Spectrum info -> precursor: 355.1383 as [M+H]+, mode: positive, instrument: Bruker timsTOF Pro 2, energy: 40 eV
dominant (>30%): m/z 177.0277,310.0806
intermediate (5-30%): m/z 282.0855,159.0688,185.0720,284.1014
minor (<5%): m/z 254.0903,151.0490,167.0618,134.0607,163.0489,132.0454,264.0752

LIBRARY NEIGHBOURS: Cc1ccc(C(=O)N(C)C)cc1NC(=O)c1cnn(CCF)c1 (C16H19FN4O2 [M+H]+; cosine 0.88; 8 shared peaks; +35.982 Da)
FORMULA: C16H17F3N4O2
GROUPS: amide, benzene ring, pyrazole, trifluoromethyl
SMILES: CCNC(=O)c1ccc(C)c(NC(=O)c2cnn(CC(F)(F)F)c2)c1
